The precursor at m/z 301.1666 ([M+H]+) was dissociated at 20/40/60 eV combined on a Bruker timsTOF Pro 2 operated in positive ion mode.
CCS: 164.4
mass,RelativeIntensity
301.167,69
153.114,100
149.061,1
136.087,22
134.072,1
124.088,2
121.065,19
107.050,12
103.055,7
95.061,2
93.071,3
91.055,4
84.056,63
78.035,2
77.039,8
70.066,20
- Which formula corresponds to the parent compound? C16H20N4O2
- Suggested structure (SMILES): Cc1nc(C2CCCN2C(=O)CCc2cccc(O)c2)n[nH]1
